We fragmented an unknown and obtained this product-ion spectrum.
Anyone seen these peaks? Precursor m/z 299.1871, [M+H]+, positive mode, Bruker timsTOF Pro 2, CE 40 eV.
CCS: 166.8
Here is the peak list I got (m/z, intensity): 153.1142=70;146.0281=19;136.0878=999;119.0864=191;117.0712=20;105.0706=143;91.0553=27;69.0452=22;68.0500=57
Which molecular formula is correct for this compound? C17H22N4O
2D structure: Cc1cccc(CCC(=O)NC2CCCn3nc(C)nc32)c1
Compound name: N-{2-methyl-5H,6H,7H,8H-[1,2,4]triazolo[1,5-a]pyridin-8-yl}-3-(3-methylphenyl)propanamide
